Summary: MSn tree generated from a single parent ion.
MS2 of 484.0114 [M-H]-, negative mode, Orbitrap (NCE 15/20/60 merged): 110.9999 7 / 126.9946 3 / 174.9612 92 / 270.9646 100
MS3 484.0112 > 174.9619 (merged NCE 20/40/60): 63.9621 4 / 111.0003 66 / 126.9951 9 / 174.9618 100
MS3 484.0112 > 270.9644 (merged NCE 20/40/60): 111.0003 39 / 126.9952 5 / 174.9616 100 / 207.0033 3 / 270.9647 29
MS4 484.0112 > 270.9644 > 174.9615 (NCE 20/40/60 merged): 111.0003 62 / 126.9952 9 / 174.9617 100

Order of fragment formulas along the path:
C20H19ClNO5S3- -(C14H15NO3S2)-> C6H4ClO2S-
C20H19ClNO5S3- -(C9H11NO3S)-> C11H8ClO2S2- -(C5H4S)-> C6H4ClO2S-
Formula	C20H20ClNO5S3
Smiles	CCOc1ccc(S(=O)(=O)NCC(c2cccs2)S(=O)(=O)c2ccc(Cl)cc2)cc1
